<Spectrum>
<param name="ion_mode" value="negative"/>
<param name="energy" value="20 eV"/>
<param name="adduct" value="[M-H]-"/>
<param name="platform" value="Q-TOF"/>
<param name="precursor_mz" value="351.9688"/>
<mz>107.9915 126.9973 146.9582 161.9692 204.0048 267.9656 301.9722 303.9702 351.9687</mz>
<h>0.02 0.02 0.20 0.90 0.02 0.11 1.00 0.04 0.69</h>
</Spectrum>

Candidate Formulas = C12H10ClF2NO3S2 (+0.6 ppm), C12H7N3O6S2 (-4.4 ppm), C8H13Cl2NO8S (+6.2 ppm); 108 CHNOPSFCl formulas within 10 ppm
Formula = C12H10ClF2NO3S2
Smiles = O=S(=O)(NCc1cc(Cl)ccc1OC(F)F)c1ccsc1
Name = N-{[5-chloro-2-(difluoromethoxy)phenyl]methyl}thiophene-3-sulfonamide
